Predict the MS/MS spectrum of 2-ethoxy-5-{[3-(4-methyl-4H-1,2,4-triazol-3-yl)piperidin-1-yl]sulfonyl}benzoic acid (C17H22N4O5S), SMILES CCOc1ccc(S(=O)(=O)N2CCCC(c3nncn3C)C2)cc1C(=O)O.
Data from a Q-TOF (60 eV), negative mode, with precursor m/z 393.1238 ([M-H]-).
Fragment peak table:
63.962|144,77.041|78,81.047|457,92.027|671,94.042|445,96.057|263,105.034|42,107.036|42,107.039|107,108.022|800
120.057|215,121.030|177,121.065|999,134.073|234,136.087|145,140.997|44,141.003|92,146.062|37,155.988|173,185.027|59
CCS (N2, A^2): 187.4
